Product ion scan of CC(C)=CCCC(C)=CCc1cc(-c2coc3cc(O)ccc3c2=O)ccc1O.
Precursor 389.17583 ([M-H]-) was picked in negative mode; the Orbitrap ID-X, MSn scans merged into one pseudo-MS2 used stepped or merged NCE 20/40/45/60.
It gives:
m/z 91.01895  15, 117.03470  5, 135.00882  6, 145.02957  9, 157.02950  6, 180.05794  3, 208.05248  6, 209.06032  5, 221.06022  3, 236.04715  2, 237.05495  8, 265.04936  93, 277.04922  50, 291.06501  5, 301.08549  4, 303.10116  10, 305.08035  6, 319.09602  3, 320.10366  3, 389.17346  100.
